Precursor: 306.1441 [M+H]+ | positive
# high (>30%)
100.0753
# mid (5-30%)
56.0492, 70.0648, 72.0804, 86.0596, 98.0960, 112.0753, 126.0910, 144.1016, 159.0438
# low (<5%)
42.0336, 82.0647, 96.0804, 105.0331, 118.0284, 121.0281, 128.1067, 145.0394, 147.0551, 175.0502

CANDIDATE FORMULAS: C15H19N3O4 (-2.4 ppm), C7H21ClFN7O3 (-3.3 ppm), C14H22F2NO2P (+3.9 ppm); 12 CHNOPSFCl formulas within 5 ppm
FORMULA: C15H19N3O4
GROUPS: alcohol; tertiary amine; benzene ring; morpholine
SMILES: OC(COc1ccc(-c2nnco2)cc1)CN1CCOCC1
INSTRUMENT: Orbitrap ID-X
COLLISION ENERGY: NCE 60%
